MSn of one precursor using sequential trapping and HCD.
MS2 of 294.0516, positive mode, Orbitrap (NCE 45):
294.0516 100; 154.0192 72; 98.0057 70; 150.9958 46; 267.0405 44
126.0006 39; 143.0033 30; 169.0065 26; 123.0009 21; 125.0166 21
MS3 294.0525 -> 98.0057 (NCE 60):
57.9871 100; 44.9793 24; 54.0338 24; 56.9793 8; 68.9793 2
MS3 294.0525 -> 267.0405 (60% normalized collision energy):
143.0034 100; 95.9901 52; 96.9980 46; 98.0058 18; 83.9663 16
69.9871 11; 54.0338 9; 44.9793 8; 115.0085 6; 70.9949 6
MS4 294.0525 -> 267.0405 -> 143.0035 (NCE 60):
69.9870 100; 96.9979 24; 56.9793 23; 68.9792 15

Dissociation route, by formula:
C10H11F3N3O2S+ -(CHN)-> C9H10F3N2O2S+
adduct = [M+H]+
formula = C10H10F3N3O2S
smiles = c1(C(=O)NCC(C)(O)C(F)(F)F)csc2cncn12
